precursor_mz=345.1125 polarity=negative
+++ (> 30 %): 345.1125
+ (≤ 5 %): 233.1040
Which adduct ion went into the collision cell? [M-H]-. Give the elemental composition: C17H19ClN4O2. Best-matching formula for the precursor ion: C17H18ClN4O2-. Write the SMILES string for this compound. Cc1nccc(NC2COCCC2NC(=O)c2ccc(Cl)cc2)n1. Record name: 4-chloro-N-[(3S,4S)-3-[(2-methylpyrimidin-4-yl)amino]oxan-4-yl]benzamide. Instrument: Orbitrap ID-X. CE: NCE 20.
